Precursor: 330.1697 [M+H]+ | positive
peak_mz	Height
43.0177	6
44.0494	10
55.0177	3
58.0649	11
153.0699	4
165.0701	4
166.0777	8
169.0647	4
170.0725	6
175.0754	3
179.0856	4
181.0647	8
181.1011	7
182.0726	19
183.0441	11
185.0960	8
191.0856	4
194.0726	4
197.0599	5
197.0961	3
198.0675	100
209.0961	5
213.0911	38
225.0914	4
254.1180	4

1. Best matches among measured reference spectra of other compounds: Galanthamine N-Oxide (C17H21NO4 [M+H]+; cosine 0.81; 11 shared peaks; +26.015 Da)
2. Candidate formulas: C19H23NO4 (-0.9 ppm), C12H23N7O2S (-2.9 ppm), C12H29ClN3O3P (-3.3 ppm); 20 CHNOPSFCl formulas within 5 ppm
3. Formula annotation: C19H23NO4
4. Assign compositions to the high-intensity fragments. 213.0911 C14H13O2+, 198.0675 C13H10O2+, 185.0960 C13H13O+, 183.0441 C12H7O2+, 182.0726 C13H10O+, 181.0647 C13H9O+, 58.0649 C3H8N+, 44.0494 C2H6N+
5. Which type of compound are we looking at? Alkaloids and derivatives > Amaryllidaceae alkaloids
6. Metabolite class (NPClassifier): Alkaloids / Tyrosine alkaloids / Amarylidaceae alkaloids
7. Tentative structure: O(C)c1ccc2c3c1OC1CC(OC(C)=O)C=CC31CCN(C)C2
8. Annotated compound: O-Acetylgalanthamine
9. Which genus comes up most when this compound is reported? Narcissus
10. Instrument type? Orbitrap ID-X
11. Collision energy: 60% (normalized)
